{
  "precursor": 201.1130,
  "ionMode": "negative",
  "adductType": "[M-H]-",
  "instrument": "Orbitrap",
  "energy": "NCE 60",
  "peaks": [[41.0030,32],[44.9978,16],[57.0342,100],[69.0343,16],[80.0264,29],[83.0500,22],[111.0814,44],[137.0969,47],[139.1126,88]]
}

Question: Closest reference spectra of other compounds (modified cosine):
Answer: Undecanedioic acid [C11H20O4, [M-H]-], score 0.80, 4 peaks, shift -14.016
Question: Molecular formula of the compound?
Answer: C10H18O4
Question: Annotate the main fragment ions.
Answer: 139.1126 C9H15O-, 137.0969 C9H13O-, 57.0342 C3H5O-
Question: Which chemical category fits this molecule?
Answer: Lipids and lipid-like molecules > Fatty Acyls > Fatty acids and conjugates
Question: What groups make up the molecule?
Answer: carboxylic acid, long alkyl chain
Question: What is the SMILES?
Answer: O=C(O)CCCCCCCCC(=O)O
Question: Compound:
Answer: sebacic acid
